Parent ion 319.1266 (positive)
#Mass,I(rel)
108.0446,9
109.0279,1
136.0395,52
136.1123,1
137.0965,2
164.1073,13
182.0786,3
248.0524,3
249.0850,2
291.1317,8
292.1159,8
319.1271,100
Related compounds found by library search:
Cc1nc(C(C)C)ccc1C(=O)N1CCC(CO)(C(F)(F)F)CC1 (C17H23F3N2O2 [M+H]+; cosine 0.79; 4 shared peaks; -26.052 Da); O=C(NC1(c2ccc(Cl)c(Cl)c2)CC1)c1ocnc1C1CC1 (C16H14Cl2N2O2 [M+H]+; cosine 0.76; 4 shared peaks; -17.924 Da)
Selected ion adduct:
[M+H]+
Suggest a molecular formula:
C14H17F3N2O3
Top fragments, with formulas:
291.1317 C13H18F3N2O2+; 248.0524 C10H9F3NO3+; 182.0786 C7H11F3NO+; 136.0395 C7H6NO2+; 108.0446 C6H6NO+
In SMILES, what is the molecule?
CC1(C)CN(C(=O)c2ocnc2C2CC2)CC(C(F)(F)F)O1
Which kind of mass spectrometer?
Bruker timsTOF Pro 2
CE:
20 eV
Collision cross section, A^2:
166.1
